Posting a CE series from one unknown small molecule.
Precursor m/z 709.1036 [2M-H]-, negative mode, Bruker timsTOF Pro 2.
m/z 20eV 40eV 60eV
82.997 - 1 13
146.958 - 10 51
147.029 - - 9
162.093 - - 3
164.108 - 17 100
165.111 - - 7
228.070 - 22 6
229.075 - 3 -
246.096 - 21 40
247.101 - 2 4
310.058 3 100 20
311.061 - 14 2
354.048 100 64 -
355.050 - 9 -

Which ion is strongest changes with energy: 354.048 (C15H16NO5S2-) at the low end, 164.108 (C10H14NO-) at the high end.
FRAGMENTS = 354.048 C15H16NO5S2-, 310.058 C14H16NO3S2-, 228.070 C10H14NO3S-, 164.108 C10H14NO-, 146.958 C4H3O2S2-, 82.997 C4H3S-
FORMULA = C15H17NO5S2
NAME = 5-[(3-hydroxyphenyl)(2-methylpropyl)sulfamoyl]thiophene-3-carboxylic acid
SMILES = c1sc(S(=O)(=O)N(CC(C)C)c2cccc(O)c2)cc1C(=O)O
